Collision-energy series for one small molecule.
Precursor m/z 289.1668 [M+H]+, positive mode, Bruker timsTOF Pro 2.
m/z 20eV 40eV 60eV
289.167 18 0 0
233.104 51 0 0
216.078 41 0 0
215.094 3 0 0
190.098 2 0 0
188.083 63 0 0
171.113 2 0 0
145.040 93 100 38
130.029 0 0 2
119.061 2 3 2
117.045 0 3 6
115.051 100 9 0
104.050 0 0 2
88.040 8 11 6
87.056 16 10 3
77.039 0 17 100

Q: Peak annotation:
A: 233.104 C11H13N4O2+, 216.078 C11H10N3O2+, 188.083 C10H10N3O+, 145.040 C8H5N2O+, 87.056 C3H7N2O+, 77.039 C6H5+
Q: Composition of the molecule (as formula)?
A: C15H20N4O2
Q: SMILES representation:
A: o1nc(-c2ccccc2)nc1N(C)CC(=O)NC(C)(C)C
